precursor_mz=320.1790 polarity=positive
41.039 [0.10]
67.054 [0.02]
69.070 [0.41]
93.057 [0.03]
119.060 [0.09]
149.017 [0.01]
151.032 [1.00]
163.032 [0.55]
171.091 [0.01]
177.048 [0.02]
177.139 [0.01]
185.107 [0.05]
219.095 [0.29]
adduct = [M+H]+
candidate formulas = C17H25N3OS (-0.3 ppm), C16H27ClFNO2 (+0.9 ppm), C15H27FNO3P (+1.5 ppm), C19H26ClNO (+4.5 ppm), C12H20F3N7 (-4.7 ppm); 10 CHNOPSFCl formulas within 5 ppm
formula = C17H25N3OS
smiles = CCCCC(=O)NC(=S)Nc1ccccc1N1CCCCC1
instrument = Orbitrap ID-X
collision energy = 60% (normalized)
